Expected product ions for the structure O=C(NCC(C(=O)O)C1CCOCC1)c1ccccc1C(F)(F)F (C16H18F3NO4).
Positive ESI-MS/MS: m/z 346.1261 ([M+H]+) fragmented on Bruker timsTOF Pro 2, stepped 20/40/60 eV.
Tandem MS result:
n                  mass               RelativeIntensity
========================================================
1                  91.0548            5
2                  93.0705            6
3                  95.0501            89
4                  95.0864            9
5                  97.0655            7
6                  139.0765           97
7                  145.0269           58
8                  173.0221           100
9                  190.0484           10
10                 328.1164           87
Ion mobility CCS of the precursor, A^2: 171.8
